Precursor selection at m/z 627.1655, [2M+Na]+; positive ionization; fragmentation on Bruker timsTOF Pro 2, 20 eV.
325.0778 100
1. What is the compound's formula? C13H13F3N2O3
